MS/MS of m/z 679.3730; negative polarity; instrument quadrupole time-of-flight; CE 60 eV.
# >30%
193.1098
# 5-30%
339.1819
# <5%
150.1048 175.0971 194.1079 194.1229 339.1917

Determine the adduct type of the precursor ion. [2M-H]-. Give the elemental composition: C19H24N4O2. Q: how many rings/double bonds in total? 10. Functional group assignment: amide; benzene ring; piperidine; pyrazole. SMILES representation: Cc1ccc(CCC(=O)N2CCCC(c3cc(C(N)=O)[nH]n3)C2)cc1. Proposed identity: 3-{1-[3-(4-methylphenyl)propanoyl]piperidin-3-yl}-1H-pyrazole-5-carboxamide.
